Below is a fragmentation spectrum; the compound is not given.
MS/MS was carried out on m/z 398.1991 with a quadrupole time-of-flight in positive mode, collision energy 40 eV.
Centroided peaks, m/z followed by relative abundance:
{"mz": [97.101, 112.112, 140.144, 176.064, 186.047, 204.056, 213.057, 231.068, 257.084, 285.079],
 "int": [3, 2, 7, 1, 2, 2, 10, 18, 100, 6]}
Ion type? [M+H]+. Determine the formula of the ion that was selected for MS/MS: C21H25FN5O2+. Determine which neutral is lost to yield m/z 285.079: C7H15N. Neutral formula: C21H24FN5O2. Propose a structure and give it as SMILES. CC(C(=O)NC1CCCCCC1)n1cnc2c(cnn2-c2ccc(F)cc2)c1=O.
